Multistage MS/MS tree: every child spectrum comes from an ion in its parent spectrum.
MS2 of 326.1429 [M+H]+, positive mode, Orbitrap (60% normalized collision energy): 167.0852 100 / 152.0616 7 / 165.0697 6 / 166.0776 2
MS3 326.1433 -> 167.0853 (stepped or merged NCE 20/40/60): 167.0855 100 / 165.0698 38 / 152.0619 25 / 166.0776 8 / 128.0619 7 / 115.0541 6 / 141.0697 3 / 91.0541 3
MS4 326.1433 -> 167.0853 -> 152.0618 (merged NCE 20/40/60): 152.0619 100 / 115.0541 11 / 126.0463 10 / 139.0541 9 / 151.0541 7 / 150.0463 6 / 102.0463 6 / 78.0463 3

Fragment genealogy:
C17H20N5S+ -(C4H9N5S)-> C13H11+ -(CH3)-> C12H8+
Formula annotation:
C17H19N5S
Molecule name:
N-(biphenyl-4-ylmethyl)-2-[(1-methyl-1H-tetrazol-5-yl)sulfanyl]ethanamine
Q: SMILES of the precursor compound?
Cn1nnnc1SCCNCc1ccc(-c2ccccc2)cc1
